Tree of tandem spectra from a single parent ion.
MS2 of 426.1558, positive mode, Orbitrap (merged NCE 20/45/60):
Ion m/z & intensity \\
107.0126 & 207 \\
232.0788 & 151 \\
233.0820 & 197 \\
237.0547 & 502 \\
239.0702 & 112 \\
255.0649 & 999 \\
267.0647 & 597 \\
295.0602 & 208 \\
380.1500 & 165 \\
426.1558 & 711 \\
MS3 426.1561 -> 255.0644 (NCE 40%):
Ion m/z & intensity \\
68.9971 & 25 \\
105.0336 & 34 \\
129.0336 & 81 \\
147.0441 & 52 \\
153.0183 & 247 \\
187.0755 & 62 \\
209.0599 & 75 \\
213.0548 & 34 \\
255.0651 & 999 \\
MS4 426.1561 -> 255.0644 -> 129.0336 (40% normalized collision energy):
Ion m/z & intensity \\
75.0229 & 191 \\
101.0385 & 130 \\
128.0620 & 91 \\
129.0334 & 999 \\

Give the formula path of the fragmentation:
C23H24NO7+ -(C8H13NO3)-> C15H11O4+
ADDUCT: [M+H]+
FORMULA: C23H23NO7
SMILES: CC(C)CC(NC(=O)COc1cc(O)c2c(=O)cc(-c3ccccc3)oc2c1)C(=O)O
